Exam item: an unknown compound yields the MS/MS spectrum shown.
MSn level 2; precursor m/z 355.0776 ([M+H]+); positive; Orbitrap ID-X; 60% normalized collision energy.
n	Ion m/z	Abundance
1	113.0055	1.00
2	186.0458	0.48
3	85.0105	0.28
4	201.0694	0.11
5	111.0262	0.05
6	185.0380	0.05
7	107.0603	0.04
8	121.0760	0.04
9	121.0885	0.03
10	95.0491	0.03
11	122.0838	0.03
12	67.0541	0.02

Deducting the [M+H]+ adduct from the precursor gives 355.0776 - 1.0073 = 354.0703 Da.
Filtering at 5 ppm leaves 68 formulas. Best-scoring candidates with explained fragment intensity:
C10H19ClN6O2S2 +1.1 ppm, 100%
C16H11FN6OS +1.2 ppm, 100%
C15H18N2O4S2 -1.3 ppm, 100%
C9H19N6O3PS2 +1.6 ppm, 100%
Parsimony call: C15H18N2O4S2 (-1.3 ppm, RDBE 8) beats C10H19ClN6O2S2, which covers the fragments equally but needs more heteroatom kinds.
Given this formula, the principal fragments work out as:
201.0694 C8H13N2O2S+, loss of C7H6O2S
186.0458 C7H10N2O2S+, loss of C8H9O2S
113.0055 C5H5OS+, loss of C10H14N2O3S
111.0262 C6H7S+, loss of C9H12N2O4S
85.0105 C4H5S+, loss of C11H14N2O4S
Fragment-to-structure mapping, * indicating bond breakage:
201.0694 *NS(=O)(=O)c1cccc(N(C)C)c1
111.0262 *CC(*)c1cccs1
85.0105 *c1cccs1
The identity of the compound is O=C(O)CC(NS(=O)(=O)c1cccc(N(C)C)c1)c1cccs1, formula C15H18N2O4S2.
